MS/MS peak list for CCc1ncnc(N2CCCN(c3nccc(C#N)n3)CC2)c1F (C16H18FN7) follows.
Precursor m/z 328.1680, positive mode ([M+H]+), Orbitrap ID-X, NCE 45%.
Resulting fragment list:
328.168 100
187.098 97
161.082 85
182.109 75
180.093 73
159.067 64
133.051 41
154.077 37
168.093 26
147.066 8
300.137 7
127.066 6
